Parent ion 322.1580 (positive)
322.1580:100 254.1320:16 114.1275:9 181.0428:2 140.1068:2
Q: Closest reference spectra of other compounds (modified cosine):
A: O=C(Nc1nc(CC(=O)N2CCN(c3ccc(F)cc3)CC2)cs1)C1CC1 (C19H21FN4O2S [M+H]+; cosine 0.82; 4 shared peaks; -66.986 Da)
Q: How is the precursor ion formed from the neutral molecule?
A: [M+H]+
Q: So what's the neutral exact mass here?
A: 321.1511
Q: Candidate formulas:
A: C15H25ClFNO3 (+0.1 ppm), C16H23N3O2S (-1.2 ppm), C24H19N (-3.2 ppm); 16 CHNOPSFCl formulas within 5 ppm
Q: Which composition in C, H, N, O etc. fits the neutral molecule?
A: C16H23N3O2S
Q: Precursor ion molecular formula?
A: C16H24N3O2S+
Q: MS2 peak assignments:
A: 254.1320 C12H20N3OS+; 114.1275 C7H16N+
Q: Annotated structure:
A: CCC1CCCCN1C(=O)Cc1csc(NC(=O)C2CC2)n1
Q: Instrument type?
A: Orbitrap ID-X
Q: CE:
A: NCE 20
